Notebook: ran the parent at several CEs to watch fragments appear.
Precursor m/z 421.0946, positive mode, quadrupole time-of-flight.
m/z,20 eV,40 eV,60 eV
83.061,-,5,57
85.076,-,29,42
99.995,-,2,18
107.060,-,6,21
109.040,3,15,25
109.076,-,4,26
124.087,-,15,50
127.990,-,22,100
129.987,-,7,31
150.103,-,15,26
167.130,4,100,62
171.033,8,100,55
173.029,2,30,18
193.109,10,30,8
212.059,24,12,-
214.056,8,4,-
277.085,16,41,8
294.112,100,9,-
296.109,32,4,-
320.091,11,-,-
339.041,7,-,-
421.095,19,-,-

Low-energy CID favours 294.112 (C13H17ClN5O+), whereas high-energy CID favours 127.990 (C5H3ClNO+).
What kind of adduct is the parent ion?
[M+H]+
Q: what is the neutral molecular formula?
C18H18Cl2N6O2
Structural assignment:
Cn1cc(C2CN(C(=O)c3cc(Cl)c[nH]3)CCN2C(=O)c2cc(Cl)c[nH]2)cn1
